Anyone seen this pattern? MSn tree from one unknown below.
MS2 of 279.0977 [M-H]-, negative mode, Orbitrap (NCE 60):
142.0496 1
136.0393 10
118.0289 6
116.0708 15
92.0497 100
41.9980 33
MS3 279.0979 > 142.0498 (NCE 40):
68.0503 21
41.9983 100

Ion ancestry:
C13H15N2O5- -(C7H7NO2)-> C6H8NO3-
What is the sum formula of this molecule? C13H16N2O5. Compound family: Amino acids, peptides, and analogues. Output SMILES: CC(C)C(NC(=O)Nc1ccccc1C(=O)O)C(=O)O.
